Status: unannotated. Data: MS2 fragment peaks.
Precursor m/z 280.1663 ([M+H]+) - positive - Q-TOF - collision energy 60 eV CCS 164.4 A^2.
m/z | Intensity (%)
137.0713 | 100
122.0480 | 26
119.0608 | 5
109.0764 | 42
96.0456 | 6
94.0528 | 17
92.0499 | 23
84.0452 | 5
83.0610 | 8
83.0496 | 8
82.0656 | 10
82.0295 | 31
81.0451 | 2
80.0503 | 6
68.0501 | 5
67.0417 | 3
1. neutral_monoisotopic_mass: 279.1583
2. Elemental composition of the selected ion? C14H22N3O3+
3. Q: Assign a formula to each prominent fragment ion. 137.0713 C7H9N2O+, 109.0764 C6H9N2+, 82.0295 C4H4NO+
4. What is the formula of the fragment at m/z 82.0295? C4H4NO+
5. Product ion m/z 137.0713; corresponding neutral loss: C7H13NO2
6. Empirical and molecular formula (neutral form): C14H21N3O3
7. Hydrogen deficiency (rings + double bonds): 6
8. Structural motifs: amide, morpholine, pyrazole
9. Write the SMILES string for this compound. O1CCC2(C1)CN(C(=O)c1cn(C)nc1CC)CCO2
10. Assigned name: 9-(3-ethyl-1-methyl-1H-pyrazole-4-carbonyl)-2,6-dioxa-9-azaspiro[4.5]decane
